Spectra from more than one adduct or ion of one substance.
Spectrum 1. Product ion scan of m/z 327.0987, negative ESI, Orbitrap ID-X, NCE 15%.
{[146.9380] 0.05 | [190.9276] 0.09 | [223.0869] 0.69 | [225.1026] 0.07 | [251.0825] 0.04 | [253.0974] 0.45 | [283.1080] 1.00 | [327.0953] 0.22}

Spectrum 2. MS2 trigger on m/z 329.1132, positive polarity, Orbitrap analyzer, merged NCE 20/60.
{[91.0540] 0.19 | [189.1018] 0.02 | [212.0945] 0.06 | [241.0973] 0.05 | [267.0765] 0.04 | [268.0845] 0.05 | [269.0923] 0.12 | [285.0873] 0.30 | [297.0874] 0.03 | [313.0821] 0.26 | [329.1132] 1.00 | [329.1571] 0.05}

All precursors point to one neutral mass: 328.1060 from 327.0987 as [M-H]-; 328.1059 from 329.1132 as [M+H]+.
- What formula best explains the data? C17H16N2O5
- Main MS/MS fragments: from the [M-H]- precursor, 283.1080 C16H15N2O3-; 253.0974 C15H13N2O2-; 251.0825 C15H11N2O2-; 225.1026 C14H13N2O-; 223.0869 C14H11N2O-
- Ontology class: Naphthyridines
- Assigned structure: COc1cc2nc(O)c3c(C)nc(C)c(C(=O)O)c3c2cc1OC
